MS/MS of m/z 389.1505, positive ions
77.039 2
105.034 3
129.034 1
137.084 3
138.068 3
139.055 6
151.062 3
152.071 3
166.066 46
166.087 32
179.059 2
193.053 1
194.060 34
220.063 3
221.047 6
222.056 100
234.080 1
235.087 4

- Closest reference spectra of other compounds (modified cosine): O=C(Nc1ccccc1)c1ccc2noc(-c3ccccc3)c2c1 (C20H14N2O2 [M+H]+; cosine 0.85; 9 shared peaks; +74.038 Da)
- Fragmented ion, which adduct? [M+H]+
- Formula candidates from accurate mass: C18H23F3N2O2S (0.0 ppm), C15H22ClFN6O3 (+1.6 ppm), C23H20N2O4 (+2.4 ppm), C21H22F2N2OS (+2.9 ppm), C13H30ClN4O3PS (-8.4 ppm); 128 CHNOPSFCl formulas within 10 ppm
- Which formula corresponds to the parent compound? C23H20N2O4
- Give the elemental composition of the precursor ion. C23H21N2O4+
- Any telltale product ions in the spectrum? 105.034 = benzoyl; 77.039 = phenyl
- Count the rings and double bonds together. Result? 15
- Structure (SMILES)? COc1ccc(N(C)C(=O)c2ccc3noc(-c4ccccc4)c3c2)cc1OC
- MS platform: Bruker timsTOF Pro 2
- Collision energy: 40 eV
- CCS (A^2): 191.2
